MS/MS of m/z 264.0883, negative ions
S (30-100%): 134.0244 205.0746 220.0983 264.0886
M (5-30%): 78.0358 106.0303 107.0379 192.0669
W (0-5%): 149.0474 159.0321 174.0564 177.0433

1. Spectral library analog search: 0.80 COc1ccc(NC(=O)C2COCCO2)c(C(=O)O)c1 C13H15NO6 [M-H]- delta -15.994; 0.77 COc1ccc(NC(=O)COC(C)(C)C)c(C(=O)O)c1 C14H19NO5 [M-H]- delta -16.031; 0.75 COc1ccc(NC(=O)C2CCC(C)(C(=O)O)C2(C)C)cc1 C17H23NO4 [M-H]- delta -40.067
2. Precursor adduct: [M-H]-
3. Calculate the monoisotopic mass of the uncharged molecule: 265.0950
4. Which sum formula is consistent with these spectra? C13H15NO5
5. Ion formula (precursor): C13H14NO5-
6. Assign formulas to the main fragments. 220.0983 C12H14NO3-; 205.0746 C11H11NO3-; 192.0669 C10H10NO3-; 177.0433 C9H7NO3-; 134.0244 C7H4NO2-; 107.0379 C6H5NO-; 106.0303 C6H4NO-; 78.0358 C5H4N-
7. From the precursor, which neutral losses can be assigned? CO2 (carbon dioxide) to 220.0983
8. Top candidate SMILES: COc1ccc(NC(=O)C2CCCO2)c(C(=O)O)c1
9. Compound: 5-methoxy-2-[(2S)-oxolane-2-amido]benzoic acid
10. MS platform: Bruker timsTOF Pro 2
11. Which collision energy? stepped 20/40/60 eV
12. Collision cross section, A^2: 161.9
